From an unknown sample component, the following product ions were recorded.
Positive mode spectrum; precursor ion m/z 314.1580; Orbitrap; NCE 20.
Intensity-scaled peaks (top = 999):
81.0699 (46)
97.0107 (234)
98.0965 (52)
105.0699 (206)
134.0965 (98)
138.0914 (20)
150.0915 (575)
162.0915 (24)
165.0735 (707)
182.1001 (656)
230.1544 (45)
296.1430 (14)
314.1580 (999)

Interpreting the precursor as [M+H]+ gives M = 314.1580 - 1.0073, i.e. 313.1507 Da.
Only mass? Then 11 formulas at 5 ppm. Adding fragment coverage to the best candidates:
C16H24FNO2S -1.5 ppm, 99%
C19H23NOS +2.2 ppm, 99%
C11H19N7O4 +2.8 ppm, 89%
C9H21F2N7OS +3.5 ppm, 67%
Tied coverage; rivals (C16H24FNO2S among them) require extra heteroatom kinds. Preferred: C19H23NOS, +2.2 ppm, RDBE 9.
Fragment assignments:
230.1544 C15H20NO+, loss of C4H4S
182.1001 C10H16NS+, loss of C9H8O
165.0735 C10H13S+, loss of C9H11NO
150.0915 C9H12NO+, loss of C10H12S
134.0965 C9H12N+, loss of C10H12OS
105.0699 C8H9+, loss of C11H15NOS
98.0965 C6H12N+, loss of C13H12OS
97.0107 C5H5S+, loss of C14H19NO
81.0699 C6H9+, loss of C13H15NOS
Substructure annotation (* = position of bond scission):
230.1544 *C1(CNC(=O)Cc2cccc(C)c2)CCCC1
182.1001 *NCC1(c2ccsc2)CCCC1
165.0735 *CC1(c2ccsc2)CCCC1
150.0915 *NC(=O)Cc1cccc(C)c1
Spectrum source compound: C1CCCC1(CNC(=O)Cc1cccc(C)c1)c1ccsc1, C19H23NOS.
